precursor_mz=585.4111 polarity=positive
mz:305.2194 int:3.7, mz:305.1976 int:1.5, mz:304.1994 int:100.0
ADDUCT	[2M+Na]+
NEUTRAL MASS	281.2103
FORMULA	C15H27N3O2
FRAGMENTS	304.1994 C15H27N3NaO2+
INSTRUMENT	Bruker timsTOF Pro 2
COLLISION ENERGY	20/40/60 eV combined
CCS	248.3
